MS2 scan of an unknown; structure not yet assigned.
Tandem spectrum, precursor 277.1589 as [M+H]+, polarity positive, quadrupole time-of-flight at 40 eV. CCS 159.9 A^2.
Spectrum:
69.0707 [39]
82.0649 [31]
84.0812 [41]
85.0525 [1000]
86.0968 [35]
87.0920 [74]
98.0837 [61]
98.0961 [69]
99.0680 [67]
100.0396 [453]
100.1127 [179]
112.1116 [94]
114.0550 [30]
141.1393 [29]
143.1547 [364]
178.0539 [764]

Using [M+H]+, the arithmetic 277.1589 - 1.0073 gives 276.1516 Da for M.
Accurate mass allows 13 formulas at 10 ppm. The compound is C12H24N2O3S (+3.1 ppm, 2 rings plus double bonds).
Peak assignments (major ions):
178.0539 C6H12NO3S+, loss of C6H13N
143.1547 C8H19N2+, loss of C4H6O3S
112.1116 C7H14N+, loss of C5H11NO3S
100.1127 C6H14N+, loss of C6H11NO3S
98.0961 C6H12N+, loss of C6H13NO3S
87.0920 C4H11N2+, loss of C8H14O3S
85.0525 C4H7NO+, loss of C8H18NO2S
Parts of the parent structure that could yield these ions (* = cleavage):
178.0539 *CCN(*)C(=O)CS(=O)(=O)CC
143.1547 *N1CCN(C)CC1C(C)C
112.1116 *CN(C)CC(*)C(C)C
100.1127 *C(CN(*)C)C(C)C
Structure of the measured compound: 2-(ethanesulfonyl)-1-[4-methyl-2-(propan-2-yl)piperazin-1-yl]ethan-1-one, C12H24N2O3S, C1C(C(C)C)N(C(=O)CS(=O)(=O)CC)CCN1C.
